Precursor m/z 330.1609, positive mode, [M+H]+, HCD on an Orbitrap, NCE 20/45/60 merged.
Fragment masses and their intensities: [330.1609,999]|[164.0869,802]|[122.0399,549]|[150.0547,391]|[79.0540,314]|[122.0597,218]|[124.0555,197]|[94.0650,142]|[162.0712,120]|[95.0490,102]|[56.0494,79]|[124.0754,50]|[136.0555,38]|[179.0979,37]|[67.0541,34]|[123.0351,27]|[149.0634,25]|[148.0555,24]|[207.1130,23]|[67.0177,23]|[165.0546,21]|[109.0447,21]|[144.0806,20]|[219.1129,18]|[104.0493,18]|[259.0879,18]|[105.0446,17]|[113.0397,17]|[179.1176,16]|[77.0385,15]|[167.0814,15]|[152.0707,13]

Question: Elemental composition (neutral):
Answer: C18H20FN3O2
Question: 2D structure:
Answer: C1C(NC(=O)c2cc(CC)[nH]c(=O)c2)CCN1c1ccccc1F
Question: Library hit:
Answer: 6-ethyl-N-[1-(2-fluorophenyl)pyrrolidin-3-yl]-2-oxo-1,2-dihydropyridine-4-carboxamide
